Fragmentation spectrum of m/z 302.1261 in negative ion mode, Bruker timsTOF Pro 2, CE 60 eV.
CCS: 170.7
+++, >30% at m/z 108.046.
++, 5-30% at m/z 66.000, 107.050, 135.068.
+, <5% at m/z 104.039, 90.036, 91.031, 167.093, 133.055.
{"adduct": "[M-H]-", "neutral_mass": "303.1331", "precursor_ion": "C14H16N5O3-", "fragments": "135.068 C6H7N4-, 108.046 C6H6NO-, 66.000 C3NO-", "formula": "C14H17N5O3", "rdbe": "9", "groups": "amide; methoxy; pyrrolidine", "smiles": "COC1CN(C(=O)c2cc(C3CC3)on2)CC1c1c[nH]nn1"}
